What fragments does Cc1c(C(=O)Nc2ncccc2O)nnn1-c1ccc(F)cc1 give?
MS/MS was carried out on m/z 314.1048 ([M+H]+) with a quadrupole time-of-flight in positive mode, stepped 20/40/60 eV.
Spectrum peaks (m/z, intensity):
136.0564 999
286.0990 970
175.0518 516
95.0300 429 C6H4F+
148.0575 403
137.0447 338
314.1053 302 C15H13FN5O2+
176.0601 274
121.0409 261
111.0523 188
94.0295 184
147.0557 139
178.0676 114
151.0510 99
138.0722 91
258.1044 78
Ion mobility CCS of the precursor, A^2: 173.1
